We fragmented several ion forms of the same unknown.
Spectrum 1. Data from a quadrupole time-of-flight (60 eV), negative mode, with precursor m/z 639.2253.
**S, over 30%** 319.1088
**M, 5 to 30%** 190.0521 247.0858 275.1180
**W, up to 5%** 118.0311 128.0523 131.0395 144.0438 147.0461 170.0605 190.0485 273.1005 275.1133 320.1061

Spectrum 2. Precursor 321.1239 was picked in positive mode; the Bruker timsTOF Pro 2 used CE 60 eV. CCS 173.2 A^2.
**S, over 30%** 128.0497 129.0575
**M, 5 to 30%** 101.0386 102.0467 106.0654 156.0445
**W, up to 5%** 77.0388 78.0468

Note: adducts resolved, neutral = 320.1163 from 639.2253 as [2M-H]-, 320.1166 from 321.1239 as [M+H]+.
formula: C19H16N2O3
fragments: from the [2M-H]- precursor, 319.1088 C19H15N2O3-, 275.1180 C18H15N2O-, 247.0858 C16H11N2O-, 190.0521 C10H8NO3-
smiles: c1cnc2ccc(C(=O)Nc3ccc(CCC(=O)O)cc3)cc2c1
